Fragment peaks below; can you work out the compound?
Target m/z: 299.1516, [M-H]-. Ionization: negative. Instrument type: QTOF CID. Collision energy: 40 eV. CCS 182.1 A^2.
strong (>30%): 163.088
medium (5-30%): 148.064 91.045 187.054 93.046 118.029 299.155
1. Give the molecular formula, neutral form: C16H20N4O2
2. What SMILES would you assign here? Cc1nn(C)c(C)c1C(=O)Nc1ccc(C(=O)N(C)C)cc1
3. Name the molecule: N-[4-(dimethylcarbamoyl)phenyl]-1,3,5-trimethyl-1H-pyrazole-4-carboxamide
